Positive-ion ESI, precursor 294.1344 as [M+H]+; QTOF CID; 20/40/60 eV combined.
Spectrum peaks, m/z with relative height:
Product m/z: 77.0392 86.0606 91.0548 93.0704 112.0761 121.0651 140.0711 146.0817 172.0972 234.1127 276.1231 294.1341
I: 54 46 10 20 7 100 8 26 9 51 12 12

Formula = C15H19NO5
Smiles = CC(Oc1ccccc1)C(=O)N1CCOCC1CC(=O)O
Name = 2-[4-(2-phenoxypropanoyl)morpholin-3-yl]acetic acid
